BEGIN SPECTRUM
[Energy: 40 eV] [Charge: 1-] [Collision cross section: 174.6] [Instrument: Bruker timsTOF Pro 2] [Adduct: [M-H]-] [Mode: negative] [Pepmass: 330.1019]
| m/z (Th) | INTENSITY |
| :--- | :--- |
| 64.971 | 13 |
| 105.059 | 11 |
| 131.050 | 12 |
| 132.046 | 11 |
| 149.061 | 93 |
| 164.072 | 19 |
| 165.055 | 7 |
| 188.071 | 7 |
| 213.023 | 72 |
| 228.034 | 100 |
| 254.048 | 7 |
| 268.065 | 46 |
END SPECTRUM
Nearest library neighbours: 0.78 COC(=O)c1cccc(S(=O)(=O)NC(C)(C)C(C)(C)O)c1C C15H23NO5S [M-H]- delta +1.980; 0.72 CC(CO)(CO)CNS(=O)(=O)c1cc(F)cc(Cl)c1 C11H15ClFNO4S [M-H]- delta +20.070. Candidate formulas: C14H21NO6S (+0.7 ppm), C14H18FNO7 (+7.4 ppm), C18H21NOS2 (+8.2 ppm); 59 CHNOPSFCl formulas within 10 ppm. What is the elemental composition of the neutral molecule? C14H21NO6S. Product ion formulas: 268.065 C12H14NO4S-; 228.034 C9H10NO4S-; 213.023 C9H9O4S-; 149.061 C9H9O2-; 64.971 HO2S-. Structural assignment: COCC(CCO)NS(=O)(=O)c1cccc(C(=O)OC)c1C.
